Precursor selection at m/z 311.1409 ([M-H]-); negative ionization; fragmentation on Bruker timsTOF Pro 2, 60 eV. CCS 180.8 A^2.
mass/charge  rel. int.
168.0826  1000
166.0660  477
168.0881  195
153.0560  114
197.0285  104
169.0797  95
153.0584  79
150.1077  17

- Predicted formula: C18H20N2O3
- In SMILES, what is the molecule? O=C(NCC1(O)CCOC1)c1cc(C2CC2)nc2ccccc12
